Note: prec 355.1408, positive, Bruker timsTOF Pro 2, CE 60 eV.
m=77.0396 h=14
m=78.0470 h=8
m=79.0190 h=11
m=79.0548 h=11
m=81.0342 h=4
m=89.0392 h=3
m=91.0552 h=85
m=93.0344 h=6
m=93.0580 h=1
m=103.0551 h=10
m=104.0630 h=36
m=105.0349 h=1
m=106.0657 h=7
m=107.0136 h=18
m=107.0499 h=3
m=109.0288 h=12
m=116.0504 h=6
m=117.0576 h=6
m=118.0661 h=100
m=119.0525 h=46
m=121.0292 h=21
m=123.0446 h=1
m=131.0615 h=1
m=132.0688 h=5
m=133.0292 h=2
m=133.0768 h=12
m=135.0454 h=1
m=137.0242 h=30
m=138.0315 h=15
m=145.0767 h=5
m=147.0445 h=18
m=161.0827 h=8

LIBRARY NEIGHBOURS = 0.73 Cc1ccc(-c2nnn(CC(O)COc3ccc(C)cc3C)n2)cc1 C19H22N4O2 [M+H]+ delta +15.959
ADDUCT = [M+H]+
FORMULA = C18H18N4O4
PRECURSOR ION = C18H19N4O4+
FRAGMENTS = 147.0445 C9H7O2+; 137.0242 C7H5O3+; 121.0292 C7H5O2+; 109.0288 C6H5O2+; 107.0136 C6H3O2+; 104.0630 C8H8+; 91.0552 C7H7+; 77.0396 C6H5+
RDBE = 12
GROUPS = alcohol; benzene ring
SMILES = c12ccc(OCC(O)Cn3nnc(-c4ccc(C)cc4)n3)cc1OCO2
